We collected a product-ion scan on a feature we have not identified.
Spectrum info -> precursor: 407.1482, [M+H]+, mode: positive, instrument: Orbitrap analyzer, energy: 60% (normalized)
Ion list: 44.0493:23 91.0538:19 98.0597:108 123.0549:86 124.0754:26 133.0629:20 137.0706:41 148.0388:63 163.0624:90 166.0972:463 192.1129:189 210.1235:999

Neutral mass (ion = [M+H]+): 407.1482 - 1.0073 = 406.1409 Da.
Elemental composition C19H23ClN4O4 (+0.3 ppm, RDBE 10), picked from 87 formulas within 5 ppm.
Subformula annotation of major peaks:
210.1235 C10H16N3O2+, loss of C9H8ClNO2
192.1129 C10H14N3O+, loss of C9H10ClNO3
166.0972 C8H12N3O+, loss of C11H12ClNO3
148.0388 C8H6NO2+, loss of C11H18ClN3O2
123.0549 C6H7N2O+, loss of C13H17ClN2O3
The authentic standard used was N-(3-CHLORO-4-METHOXYPHENYL)-2-[4-ETHYL-2-(MORPHOLIN-4-YL)-6-OXO-1,6-DIHYDROPYRIMIDIN-1-YL]ACETAMIDE, C19H23ClN4O4, SMILES CCc1cc(=O)n(CC(=O)Nc2ccc(OC)c(Cl)c2)c(N2CCOCC2)n1.
